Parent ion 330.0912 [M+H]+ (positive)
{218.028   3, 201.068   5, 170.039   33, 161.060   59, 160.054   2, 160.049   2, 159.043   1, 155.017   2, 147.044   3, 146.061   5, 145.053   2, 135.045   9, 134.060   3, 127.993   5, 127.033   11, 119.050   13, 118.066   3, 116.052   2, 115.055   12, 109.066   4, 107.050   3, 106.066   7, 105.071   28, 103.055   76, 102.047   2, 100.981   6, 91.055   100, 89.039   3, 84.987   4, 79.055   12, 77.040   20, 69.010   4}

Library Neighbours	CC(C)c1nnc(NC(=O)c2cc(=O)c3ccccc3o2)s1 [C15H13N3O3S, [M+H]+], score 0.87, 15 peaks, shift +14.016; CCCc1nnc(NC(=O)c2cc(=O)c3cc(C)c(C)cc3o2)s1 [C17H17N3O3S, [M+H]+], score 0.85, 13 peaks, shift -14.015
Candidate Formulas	C16H15N3O3S (+1.6 ppm), C15H17ClFNO4 (+2.8 ppm), C8H11F4N7O3 (-6.2 ppm); 69 CHNOPSFCl formulas within 10 ppm
Formula	C16H15N3O3S
Fragments	170.039 C6H8N3OS+, 161.060 C10H9O2+, 119.050 C8H7O+, 103.055 C8H7+, 77.040 C6H5+
Rdbe	11
Smiles	O=C(Nc1nnc(C(C)C)s1)c1cc(=O)c2cc(C)ccc2o1
Instrument	Bruker timsTOF Pro 2
Collision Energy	60 eV
Ccs	181.1
